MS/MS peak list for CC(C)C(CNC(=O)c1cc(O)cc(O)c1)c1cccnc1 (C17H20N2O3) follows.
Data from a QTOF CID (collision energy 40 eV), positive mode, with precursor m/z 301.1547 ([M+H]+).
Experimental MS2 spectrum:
Strong (30-100%): 120.0813 / 148.1127
Medium (5-30%): 92.0498 / 106.0655 / 111.0443 / 132.0810 / 133.0884 / 137.0236
Weak (0-5%): 301.1559
